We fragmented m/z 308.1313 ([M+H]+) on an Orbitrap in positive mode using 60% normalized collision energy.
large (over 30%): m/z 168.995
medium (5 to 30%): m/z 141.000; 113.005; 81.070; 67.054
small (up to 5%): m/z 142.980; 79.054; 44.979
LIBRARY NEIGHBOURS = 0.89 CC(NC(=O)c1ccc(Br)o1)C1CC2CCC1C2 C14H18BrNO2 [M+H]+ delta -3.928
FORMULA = C16H21NO3S
FRAGMENTS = 168.995 C7H5O3S+; 141.000 C6H5O2S+; 113.005 C5H5OS+; 81.070 C6H9+; 67.054 C5H7+
GROUPS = amide, pyrrolidine, thiophene
SMILES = CC1CC2CCCCC2N1C(=O)c1scc2c1OCCO2
